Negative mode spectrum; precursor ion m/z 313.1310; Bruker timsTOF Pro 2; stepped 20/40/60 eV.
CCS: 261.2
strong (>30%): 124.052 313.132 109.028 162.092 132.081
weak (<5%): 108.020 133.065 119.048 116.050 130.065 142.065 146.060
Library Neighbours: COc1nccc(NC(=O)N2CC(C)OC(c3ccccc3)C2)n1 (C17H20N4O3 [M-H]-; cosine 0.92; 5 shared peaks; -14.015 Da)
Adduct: [M-H]-
Formula: C16H18N4O3
Fragments: 162.092 C10H12NO-; 132.081 C9H10N-; 124.052 C5H6N3O-
Smiles: COc1cc(NC(=O)N2CCOC(c3ccccc3)C2)ncn1
